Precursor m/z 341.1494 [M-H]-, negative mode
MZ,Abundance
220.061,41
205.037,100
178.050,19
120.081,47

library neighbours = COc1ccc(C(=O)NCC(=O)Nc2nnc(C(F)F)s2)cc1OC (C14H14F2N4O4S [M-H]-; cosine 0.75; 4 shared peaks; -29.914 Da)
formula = C19H22N2O4
precursor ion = C19H21N2O4-
fragments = 220.061 C11H10NO4-; 205.037 C10H7NO4-; 178.050 C9H8NO3-; 120.081 C8H10N-
smiles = COc1ccc(C(=O)NCC(=O)Nc2cc(C)cc(C)c2)cc1OC
instrument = Orbitrap ID-X
collision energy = NCE 30%
